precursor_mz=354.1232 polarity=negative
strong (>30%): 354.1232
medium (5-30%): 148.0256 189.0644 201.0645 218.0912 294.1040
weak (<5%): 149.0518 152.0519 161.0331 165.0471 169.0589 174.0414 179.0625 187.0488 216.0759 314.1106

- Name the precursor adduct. [M-H]-
- Which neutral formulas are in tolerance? C17H17F4N3O (-0.8 ppm), C12H23FN3O6P (-1.1 ppm), C12H15F2N9O2 (-3.4 ppm); 73 CHNOPSFCl formulas within 10 ppm
- Formula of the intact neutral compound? C17H17F4N3O
- Ion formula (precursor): C17H16F4N3O-
- Please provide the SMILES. Cc1ccc(F)cc1C(=O)N1CCCC(c2ncc(C(F)(F)F)[nH]2)C1
- MS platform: Bruker timsTOF Pro 2
- Energy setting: 40 eV
- CCS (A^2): 187.4
